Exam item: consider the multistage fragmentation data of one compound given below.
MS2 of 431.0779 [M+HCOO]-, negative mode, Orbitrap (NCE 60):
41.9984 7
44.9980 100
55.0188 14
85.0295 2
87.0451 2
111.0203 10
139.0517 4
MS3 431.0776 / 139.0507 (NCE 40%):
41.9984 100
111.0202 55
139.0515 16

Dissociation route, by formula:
C18H21Cl2N2O6-, minus C12H14Cl2O4 gives C6H7N2O2-
1. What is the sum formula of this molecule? C17H20Cl2N2O4
2. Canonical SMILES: c1(Cl)cc(Cl)cc(C(=O)N2CCCC2C(=O)NCC(C)C(=O)OC)c1
3. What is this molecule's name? methyl 3-{[1-(3,5-dichlorobenzoyl)pyrrolidin-2-yl]formamido}-2-methylpropanoate
